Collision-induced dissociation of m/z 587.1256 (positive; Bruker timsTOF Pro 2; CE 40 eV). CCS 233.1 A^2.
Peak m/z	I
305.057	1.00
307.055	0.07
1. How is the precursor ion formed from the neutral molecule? [2M+Na]+
2. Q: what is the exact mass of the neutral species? 282.0674
3. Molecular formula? C12H14N2O4S
